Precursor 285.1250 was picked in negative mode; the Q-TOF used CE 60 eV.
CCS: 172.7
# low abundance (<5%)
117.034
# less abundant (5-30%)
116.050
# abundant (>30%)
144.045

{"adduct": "[M-H]-", "formula": "C16H18N2O3", "fragments": "144.045 C9H6NO-, 116.050 C8H6N-", "smiles": "CC1(NC(=O)c2cc3ccccc3c(=O)[nH]2)CCOCC1", "name": "N-(4-methyloxan-4-yl)-1-oxo-1,2-dihydroisoquinoline-3-carboxamide"}
